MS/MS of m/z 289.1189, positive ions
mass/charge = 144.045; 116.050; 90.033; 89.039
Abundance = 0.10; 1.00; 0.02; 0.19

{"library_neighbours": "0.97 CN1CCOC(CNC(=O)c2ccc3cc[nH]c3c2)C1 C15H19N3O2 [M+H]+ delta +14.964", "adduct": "[M+H]+", "neutral_mass": "288.1110", "formula": "C15H16N2O4", "fragments": "144.045 C9H6NO+; 116.050 C8H6N+", "groups": "carboxylic acid; amide; benzene ring; indole; morpholine", "smiles": "O1CCN(C(=O)c2cccc3[nH]ccc23)C(CC(=O)O)C1", "instrument": "Bruker timsTOF Pro 2", "collision_energy": "60 eV"}
